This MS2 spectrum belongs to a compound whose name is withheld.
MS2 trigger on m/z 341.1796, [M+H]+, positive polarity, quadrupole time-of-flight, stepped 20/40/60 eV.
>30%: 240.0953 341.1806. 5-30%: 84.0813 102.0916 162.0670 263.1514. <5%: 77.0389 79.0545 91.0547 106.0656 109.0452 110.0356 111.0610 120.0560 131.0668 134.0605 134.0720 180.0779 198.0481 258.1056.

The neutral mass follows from [M+H]+ as 341.1796 - 1.0073 = 340.1723 Da.
Taking C16H22F2N4O2 from the 39 candidates at 10 ppm (+3.6 ppm error, RDBE 7).
Taking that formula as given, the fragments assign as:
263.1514 C13H19N4O2+, loss of C3H4F2
240.0953 C11H12F2N3O+, loss of C5H11NO
198.0481 C8H6F2N3O+, loss of C8H17NO
120.0560 C6H6N3+, loss of C10H17F2NO2
109.0452 C7H6F+, loss of C9H17FN4O2
102.0916 C5H12NO+, loss of C11H11F2N3O
84.0813 C5H10N+, loss of C11H13F2N3O2; tetrahydropyridinium (piperidine type)
Putative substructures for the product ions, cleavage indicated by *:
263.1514 *C(Nc1c(C(=O)N2CCCC(O)C2)cnn1*)C1CC1
240.0953 *C(=O)c1cnn2c1NC(C1CC1)CC2C(F)F
198.0481 *C(=O)c1cnn2c1NC(*)CC2C(F)F
102.0916 *N1CCCC(O)C1
Compound: c12c(C(=O)N3CCCC(O)C3)cnn1C(C(F)F)CC(C1CC1)N2; Formula: C16H22F2N4O2
